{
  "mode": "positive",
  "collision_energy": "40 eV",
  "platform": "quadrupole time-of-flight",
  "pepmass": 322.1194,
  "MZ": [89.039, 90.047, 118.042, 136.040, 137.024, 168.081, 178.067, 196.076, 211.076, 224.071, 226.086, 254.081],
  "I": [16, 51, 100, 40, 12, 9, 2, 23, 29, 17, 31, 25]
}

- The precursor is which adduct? [M+H]+
- Suggest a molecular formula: C18H15N3O3
- Which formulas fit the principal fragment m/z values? 254.081 C15H12NO3+, 226.086 C14H12NO2+, 196.076 C13H10NO+, 136.040 C7H6NO2+, 90.047 C7H6+
- Loss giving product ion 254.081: C3H4N2
- Structure, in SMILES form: O1COc2cc(NC(=O)c3ccc(Cn4ccnc4)cc3)ccc21
